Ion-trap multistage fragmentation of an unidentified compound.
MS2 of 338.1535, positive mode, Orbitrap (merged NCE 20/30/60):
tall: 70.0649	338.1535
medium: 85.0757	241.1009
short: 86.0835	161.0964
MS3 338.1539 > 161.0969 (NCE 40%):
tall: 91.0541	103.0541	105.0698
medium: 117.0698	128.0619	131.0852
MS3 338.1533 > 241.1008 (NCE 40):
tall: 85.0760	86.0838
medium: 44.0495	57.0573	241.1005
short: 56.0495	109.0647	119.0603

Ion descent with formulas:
C16H24N3O3S+ -(C5H7NO)-> C11H17N2O2S+
{"adduct": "[M+H]+", "formula": "C16H23N3O3S", "smiles": "Cc1ccc(S(=O)(=O)N2CCN(C(=O)C3CCCN3)CC2)cc1"}
